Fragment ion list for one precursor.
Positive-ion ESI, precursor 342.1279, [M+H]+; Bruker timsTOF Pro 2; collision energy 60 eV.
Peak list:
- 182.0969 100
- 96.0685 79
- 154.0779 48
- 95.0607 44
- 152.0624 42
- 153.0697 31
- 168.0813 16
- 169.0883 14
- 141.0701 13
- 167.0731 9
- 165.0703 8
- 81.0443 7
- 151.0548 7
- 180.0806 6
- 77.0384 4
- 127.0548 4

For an [M+H]+ ion, the uncharged species has mass 342.1279 - 1.0073 = 341.1206 Da.
Candidates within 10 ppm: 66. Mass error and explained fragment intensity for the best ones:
C13H14F3N7O -1.7 ppm, 100%
C16H13F2N7 +1.7 ppm, 100%
C18H19N3O2S +2.4 ppm, 100%
C11H19F3N5O2P -6.5 ppm, 100%
Fragment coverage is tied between C18H19N3O2S and C16H13F2N7; the assignment is C18H19N3O2S (+2.4 ppm, RDBE 11).
Explained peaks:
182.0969 C13H12N+, loss of C5H8N2O2S
154.0779 C12H10+, loss of C6H10N3O2S
152.0624 C12H8+, loss of C6H12N3O2S
96.0685 C5H8N2+, loss of C13H12NO2S
95.0607 C5H7N2+, loss of C13H13NO2S
Formula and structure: C18H19N3O2S; Cc1n[nH]c(C)c1S(=O)(=O)N(C)c1ccc(-c2ccccc2)cc1
Positional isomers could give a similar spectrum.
